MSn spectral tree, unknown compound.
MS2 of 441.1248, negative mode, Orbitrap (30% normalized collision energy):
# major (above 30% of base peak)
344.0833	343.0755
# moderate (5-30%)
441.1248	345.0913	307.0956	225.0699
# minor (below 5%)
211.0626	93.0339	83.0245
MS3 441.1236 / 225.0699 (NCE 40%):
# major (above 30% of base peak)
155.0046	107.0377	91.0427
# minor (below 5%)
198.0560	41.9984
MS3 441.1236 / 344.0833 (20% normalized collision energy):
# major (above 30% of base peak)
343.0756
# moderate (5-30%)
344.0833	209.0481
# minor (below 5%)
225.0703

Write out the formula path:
C21H21N4O5S-, minus C11H8N2O3 gives C10H13N2O2S-
C21H21N4O5S-, minus C4H5N2O gives C17H16N2O4S-
ADDUCT	[M-H]-
FORMULA	C21H22N4O5S
SMILES	Cc1nc(COc2ccc(C(=O)Nc3ccc(S(=O)(=O)N(C)C4CC4)cc3)cc2)no1
